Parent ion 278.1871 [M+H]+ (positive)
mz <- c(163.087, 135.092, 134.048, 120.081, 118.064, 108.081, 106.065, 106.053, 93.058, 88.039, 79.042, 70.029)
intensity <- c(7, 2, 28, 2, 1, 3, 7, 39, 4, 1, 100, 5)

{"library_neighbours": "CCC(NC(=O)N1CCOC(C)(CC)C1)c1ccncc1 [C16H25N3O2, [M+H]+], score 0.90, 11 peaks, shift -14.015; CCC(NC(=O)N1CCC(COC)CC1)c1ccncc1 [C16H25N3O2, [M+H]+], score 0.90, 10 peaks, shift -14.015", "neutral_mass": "277.1790", "formula": "C15H23N3O2", "groups": "urea, pyridine, morpholine", "smiles": "CCC(NC(=O)N1CCOCC1CC)c1ccncc1", "instrument": "Bruker timsTOF Pro 2", "collision_energy": "60 eV", "ccs": "171.5"}
